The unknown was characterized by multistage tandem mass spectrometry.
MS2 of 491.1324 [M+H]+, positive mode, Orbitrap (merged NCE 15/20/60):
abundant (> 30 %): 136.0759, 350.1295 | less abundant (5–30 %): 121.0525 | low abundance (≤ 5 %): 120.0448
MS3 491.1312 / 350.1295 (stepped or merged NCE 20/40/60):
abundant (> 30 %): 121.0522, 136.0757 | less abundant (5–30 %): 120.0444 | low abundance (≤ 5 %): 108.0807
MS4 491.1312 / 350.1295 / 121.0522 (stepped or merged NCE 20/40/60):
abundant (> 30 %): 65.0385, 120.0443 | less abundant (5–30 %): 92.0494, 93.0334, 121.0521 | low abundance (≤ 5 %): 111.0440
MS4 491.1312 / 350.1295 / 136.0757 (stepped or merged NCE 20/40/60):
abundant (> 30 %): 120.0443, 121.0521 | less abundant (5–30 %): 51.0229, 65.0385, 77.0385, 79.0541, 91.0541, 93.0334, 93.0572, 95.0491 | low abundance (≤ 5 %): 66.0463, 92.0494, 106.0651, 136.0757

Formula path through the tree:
C23H27N2O6S2+, minus C6H5O2S gives C17H22N2O4S+, minus C10H15NO3S gives C7H7NO+
C23H27N2O6S2+, minus C6H5O2S gives C17H22N2O4S+, minus C9H12NO3S gives C8H10NO+
Question: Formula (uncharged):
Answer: C23H26N2O6S2
Question: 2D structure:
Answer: COc1ccccc1N(CC(O)CN(c1ccccc1)S(C)(=O)=O)S(=O)(=O)c1ccccc1
Question: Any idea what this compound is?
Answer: N-{2-hydroxy-3-[(methylsulfonyl)(phenyl)amino]propyl}-N-(2-methoxyphenyl)benzenesulfonamide
